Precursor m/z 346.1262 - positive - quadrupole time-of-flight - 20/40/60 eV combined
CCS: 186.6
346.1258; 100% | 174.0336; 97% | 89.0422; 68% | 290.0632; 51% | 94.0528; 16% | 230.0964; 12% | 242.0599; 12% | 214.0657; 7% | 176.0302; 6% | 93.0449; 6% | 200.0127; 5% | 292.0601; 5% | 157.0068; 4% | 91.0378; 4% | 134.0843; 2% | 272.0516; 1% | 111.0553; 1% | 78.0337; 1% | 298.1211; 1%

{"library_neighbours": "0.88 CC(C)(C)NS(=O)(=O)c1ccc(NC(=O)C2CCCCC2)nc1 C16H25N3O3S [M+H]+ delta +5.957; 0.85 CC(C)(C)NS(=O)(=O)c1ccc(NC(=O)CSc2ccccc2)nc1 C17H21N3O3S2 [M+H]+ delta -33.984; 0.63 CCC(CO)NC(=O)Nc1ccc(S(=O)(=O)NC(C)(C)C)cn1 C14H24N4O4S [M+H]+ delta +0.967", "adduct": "[M+H]+", "formula": "C14H23N3O3S2", "fragments": "290.0632 C10H16N3O3S2+; 242.0599 C9H12N3O3S+; 230.0964 C9H16N3O2S+; 214.0657 C8H12N3O2S+; 200.0127 C6H6N3O3S+; 94.0528 C5H6N2+; 93.0449 C5H5N2+; 89.0422 C4H9S+", "neutral_losses": "C4H8 (butene) to 290.0632", "groups": "amide; sulfonamide; thioether; pyridine", "smiles": "CCC(SC)C(=O)Nc1ccc(S(=O)(=O)NC(C)(C)C)cn1", "name": "N-[5-(tert-butylsulfamoyl)pyridin-2-yl]-2-(methylsulfanyl)butanamide"}
